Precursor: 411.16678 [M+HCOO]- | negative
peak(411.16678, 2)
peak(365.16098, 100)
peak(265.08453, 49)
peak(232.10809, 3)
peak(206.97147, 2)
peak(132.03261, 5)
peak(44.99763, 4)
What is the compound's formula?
C20H22N4O3
Proposed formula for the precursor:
C21H23N4O5-
Name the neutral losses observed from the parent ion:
CH2O2 (formic acid from the adduct) to 365.16098
In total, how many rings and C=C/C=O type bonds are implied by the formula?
12
In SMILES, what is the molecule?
C(NC(=O)Nc1ccc2onc(CN3CCOCC3)c2c1)c1ccccc1
Instrument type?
Orbitrap ID-X
Collision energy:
15% (normalized)
